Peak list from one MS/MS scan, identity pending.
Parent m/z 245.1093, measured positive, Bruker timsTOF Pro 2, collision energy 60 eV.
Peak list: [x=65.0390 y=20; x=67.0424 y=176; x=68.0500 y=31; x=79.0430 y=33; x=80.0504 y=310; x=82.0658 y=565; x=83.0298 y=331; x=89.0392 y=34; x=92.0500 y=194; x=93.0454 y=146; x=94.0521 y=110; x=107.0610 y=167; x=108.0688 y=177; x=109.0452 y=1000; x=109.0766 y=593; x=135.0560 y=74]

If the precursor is [M+H]+, then M = 245.1093 - 1.0073 = 244.1020 Da.
Against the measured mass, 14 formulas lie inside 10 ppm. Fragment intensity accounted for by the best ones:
C11H14F2N2O2 -1.3 ppm, 100%
C14H13FN2O +3.4 ppm, 100%
C14H16N2S -5.7 ppm, 65%
C17H12N2 +8.1 ppm, 65%
C7H10F2N8 +9.7 ppm, 98%
Tie-break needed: C14H13FN2O = C11H14F2N2O2 on fragment coverage. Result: C14H13FN2O (+3.4 ppm, RDBE 9).
Fragments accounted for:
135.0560 C7H7N2O+, loss of C7H7F
109.0452 C7H6F+, loss of C7H8N2O; fluorobenzyl
94.0521 C5H6N2+, loss of C9H8FO
92.0500 C6H6N+, loss of C8H8FNO
Note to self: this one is Cc1ncccc1NC(=O)Cc1ccc(F)cc1, C14H13FN2O.
